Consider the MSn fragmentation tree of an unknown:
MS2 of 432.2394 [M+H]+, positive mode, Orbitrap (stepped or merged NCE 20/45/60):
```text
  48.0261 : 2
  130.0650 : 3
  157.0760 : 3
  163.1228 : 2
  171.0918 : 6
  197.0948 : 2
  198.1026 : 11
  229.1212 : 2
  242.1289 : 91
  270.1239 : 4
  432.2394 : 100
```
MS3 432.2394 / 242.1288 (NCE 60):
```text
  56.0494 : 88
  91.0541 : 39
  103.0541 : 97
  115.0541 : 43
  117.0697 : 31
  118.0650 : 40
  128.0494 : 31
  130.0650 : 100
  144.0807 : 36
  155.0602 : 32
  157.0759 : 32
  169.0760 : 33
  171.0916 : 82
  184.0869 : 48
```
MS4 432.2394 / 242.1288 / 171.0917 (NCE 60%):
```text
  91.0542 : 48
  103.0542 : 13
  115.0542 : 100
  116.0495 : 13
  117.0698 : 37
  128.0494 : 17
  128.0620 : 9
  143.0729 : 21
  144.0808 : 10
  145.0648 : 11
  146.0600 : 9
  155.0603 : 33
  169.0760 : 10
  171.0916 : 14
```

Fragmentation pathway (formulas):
C25H30N5O2+, minus C11H14N2O gives C14H16N3O+, minus C3H5NO gives C11H11N2+
- What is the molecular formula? C25H29N5O2
- Elucidated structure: N1(c2ccccc2)CCN(C(=O)Cn2cc(-c3ccccc3)c(N3CCOCC3)n2)CC1
